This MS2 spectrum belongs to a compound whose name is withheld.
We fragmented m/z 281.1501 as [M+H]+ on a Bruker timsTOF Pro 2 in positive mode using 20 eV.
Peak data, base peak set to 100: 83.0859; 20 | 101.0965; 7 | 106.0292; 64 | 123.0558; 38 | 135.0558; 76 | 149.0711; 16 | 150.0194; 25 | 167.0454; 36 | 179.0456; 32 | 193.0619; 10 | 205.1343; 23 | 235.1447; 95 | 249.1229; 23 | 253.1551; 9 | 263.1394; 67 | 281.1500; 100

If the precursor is [M+H]+, then M = 281.1501 - 1.0073 = 280.1428 Da.
Within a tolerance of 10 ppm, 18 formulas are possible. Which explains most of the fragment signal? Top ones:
C14H20N2O4 +1.8 ppm, 100%
C9H21ClN6O2 +4.9 ppm, 64%
C8H21N6O3P +5.5 ppm, 47%
C12H17FN6O -7.0 ppm, 45%
Note: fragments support C14H20N2O4 best. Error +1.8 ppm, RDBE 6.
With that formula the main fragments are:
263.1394 C14H19N2O3+, loss of water (H2O)
235.1447 C13H19N2O2+, loss of formic acid (or H2O + CO) (CH2O2)
179.0456 C8H7N2O3+, loss of C6H14O
167.0454 C7H7N2O3+, loss of C7H14O
135.0558 C7H7N2O+, loss of C7H14O3
123.0558 C6H7N2O+, loss of C8H14O3
106.0292 C6H4NO+, loss of C8H17NO3
Which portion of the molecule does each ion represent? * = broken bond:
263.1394 *C(=O)c1cc(C(=O)NCC(OC)C(C)(C)C)ccn1
235.1447 *c1cc(C(=O)NCC(OC)C(C)(C)C)ccn1
179.0456 *CNC(=O)c1ccnc(C(=O)O)c1
167.0454 *NC(=O)c1ccnc(C(=O)O)c1
Everything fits c1(C(=O)NCC(OC)C(C)(C)C)ccnc(C(=O)O)c1, a C14H20N2O4 molecule.
